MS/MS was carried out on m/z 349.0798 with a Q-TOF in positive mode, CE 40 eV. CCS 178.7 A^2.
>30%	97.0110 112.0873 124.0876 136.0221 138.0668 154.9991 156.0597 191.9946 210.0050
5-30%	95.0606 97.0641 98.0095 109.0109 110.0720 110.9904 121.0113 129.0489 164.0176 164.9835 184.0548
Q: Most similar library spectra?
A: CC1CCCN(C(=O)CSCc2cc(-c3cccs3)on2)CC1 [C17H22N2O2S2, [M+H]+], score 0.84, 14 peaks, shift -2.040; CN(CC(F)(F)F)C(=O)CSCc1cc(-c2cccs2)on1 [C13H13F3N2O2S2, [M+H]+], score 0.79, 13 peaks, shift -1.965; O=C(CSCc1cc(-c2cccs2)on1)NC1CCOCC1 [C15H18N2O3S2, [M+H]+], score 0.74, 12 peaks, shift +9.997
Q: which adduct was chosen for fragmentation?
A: [M+H]+
Q: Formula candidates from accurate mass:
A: C14H15ClF6O (+2.8 ppm), C15H16N4O2S2 (+3.0 ppm), C13H20Cl2F2O4 (+5.3 ppm), C10H14FN6O5P (-6.3 ppm), C9H21N2O8PS (-8.9 ppm); 119 CHNOPSFCl formulas within 10 ppm
Q: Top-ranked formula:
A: C15H16N4O2S2
Q: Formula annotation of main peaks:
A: 210.0050 C9H8NOS2+; 191.9946 C9H6NS2+; 156.0597 C6H10N3S+; 138.0668 C6H8N3O+; 136.0221 C7H6NS+; 124.0876 C6H10N3+; 112.0873 C5H10N3+; 110.9904 C5H3OS+
Q: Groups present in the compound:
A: amide; thioether; thiophene; pyrazole
Q: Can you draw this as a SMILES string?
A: Cc1cc(NC(=O)CSCc2cc(-c3cccs3)on2)n(C)n1
